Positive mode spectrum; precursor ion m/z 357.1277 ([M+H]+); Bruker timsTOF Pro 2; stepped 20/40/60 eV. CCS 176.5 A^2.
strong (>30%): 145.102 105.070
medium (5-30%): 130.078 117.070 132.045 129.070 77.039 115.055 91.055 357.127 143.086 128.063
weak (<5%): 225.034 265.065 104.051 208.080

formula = C19H20N2O3S
smiles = Cc1cccc(C2CCCN2S(=O)(=O)Cc2noc3ccccc23)c1
name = 3-({[2-(3-methylphenyl)pyrrolidin-1-yl]sulfonyl}methyl)-1,2-benzoxazole
